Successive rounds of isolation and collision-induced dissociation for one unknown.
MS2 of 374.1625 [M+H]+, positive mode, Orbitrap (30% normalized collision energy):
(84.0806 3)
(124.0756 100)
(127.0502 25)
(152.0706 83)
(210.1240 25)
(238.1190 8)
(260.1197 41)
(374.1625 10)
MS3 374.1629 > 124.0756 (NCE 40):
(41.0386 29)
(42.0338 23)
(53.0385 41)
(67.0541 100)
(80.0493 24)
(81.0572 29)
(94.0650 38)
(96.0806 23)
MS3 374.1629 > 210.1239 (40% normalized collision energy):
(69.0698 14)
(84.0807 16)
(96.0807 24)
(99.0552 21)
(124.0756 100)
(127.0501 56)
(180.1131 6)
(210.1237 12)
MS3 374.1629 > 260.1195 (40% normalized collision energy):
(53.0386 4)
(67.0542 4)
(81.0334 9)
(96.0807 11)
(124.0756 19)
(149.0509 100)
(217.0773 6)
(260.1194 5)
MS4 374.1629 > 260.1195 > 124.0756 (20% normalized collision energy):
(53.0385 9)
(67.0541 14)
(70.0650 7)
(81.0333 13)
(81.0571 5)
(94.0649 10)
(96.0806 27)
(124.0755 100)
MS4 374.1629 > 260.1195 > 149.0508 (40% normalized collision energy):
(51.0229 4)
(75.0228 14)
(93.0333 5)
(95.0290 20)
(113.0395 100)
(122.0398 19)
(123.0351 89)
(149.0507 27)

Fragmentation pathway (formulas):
C18H21FN5O3+ -(C11H11FN4O2)-> C7H10NO+
C18H21FN5O3+ -(C8H5FN2O)-> C10H16N3O2+
C18H21FN5O3+ -(C4H6N2O2)-> C14H15FN3O+ -(C7H5FN2)-> C7H10NO+
C18H21FN5O3+ -(C4H6N2O2)-> C14H15FN3O+ -(C6H9NO)-> C8H6FN2+
Question: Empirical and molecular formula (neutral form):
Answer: C18H20FN5O3
Question: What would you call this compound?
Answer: 1-(2-{3-[3-(4-fluorophenyl)-1,2,4-oxadiazol-5-yl]piperidin-1-yl}acetyl)imidazolidin-2-one
Question: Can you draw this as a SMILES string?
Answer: O=C(CN1CCCC(c2nc(-c3ccc(F)cc3)no2)C1)N1CCNC1=O
